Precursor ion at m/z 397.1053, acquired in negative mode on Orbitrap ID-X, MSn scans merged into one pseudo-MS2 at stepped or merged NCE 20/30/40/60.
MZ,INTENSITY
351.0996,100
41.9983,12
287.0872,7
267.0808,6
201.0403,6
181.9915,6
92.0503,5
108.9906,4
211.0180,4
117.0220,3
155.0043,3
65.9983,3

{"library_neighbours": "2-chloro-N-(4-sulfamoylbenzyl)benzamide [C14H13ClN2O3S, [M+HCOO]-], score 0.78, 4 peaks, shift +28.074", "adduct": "[M+HCOO]-", "formula": "C14H19F3N2O3S", "smiles": "CCCCN(C)S(=O)(=O)c1ccc(NC(=O)CC(F)(F)F)cc1"}
